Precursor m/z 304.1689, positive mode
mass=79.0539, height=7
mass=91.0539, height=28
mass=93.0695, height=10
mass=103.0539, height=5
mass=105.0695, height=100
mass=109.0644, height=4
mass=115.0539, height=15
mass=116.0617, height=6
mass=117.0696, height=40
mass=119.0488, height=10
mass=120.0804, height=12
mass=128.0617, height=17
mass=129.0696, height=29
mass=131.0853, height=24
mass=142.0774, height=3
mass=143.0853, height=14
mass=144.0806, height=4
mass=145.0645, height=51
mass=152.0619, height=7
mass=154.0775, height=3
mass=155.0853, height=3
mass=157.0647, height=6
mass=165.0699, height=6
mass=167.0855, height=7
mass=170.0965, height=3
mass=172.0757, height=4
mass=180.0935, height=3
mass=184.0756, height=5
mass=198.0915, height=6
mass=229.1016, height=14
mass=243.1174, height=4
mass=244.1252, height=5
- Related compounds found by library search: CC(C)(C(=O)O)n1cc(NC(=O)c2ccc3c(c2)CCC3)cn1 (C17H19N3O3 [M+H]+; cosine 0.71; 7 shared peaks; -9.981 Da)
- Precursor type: [M+H]+
- Molecular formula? C21H21NO
- Rings/DBs: 12
- Classification: Piperidines / Piperidinones
- Predicted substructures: ketone, secondary amine, benzene ring
- Structural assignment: Cc1ccc(C=C2CNCC(=Cc3ccc(C)cc3)C2=O)cc1
- Name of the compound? Ubiquitin Isopeptidase Inhibitor II, F6
- Which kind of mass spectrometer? Orbitrap ID-X
- CE: NCE 60%
